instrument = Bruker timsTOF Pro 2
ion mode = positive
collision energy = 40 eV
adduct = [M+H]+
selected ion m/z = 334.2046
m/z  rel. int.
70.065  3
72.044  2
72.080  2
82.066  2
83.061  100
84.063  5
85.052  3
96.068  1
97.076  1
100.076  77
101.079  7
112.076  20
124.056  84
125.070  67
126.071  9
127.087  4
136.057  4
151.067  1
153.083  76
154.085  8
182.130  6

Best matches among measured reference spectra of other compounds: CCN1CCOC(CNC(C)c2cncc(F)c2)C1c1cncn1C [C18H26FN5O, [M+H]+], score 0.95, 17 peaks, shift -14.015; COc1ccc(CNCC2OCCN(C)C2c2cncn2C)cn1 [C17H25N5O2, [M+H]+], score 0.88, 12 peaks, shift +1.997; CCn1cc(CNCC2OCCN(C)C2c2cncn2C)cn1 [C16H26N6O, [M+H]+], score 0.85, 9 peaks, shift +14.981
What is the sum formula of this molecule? C17H24FN5O
Exercise: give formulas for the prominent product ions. 124.056 C7H7FN+, 100.076 C5H10NO+, 83.061 C4H7N2+
What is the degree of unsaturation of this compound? 8
Which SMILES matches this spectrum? Fc1cncc(C(C)NCC2OCCN(C)C2c2cncn2C)c1
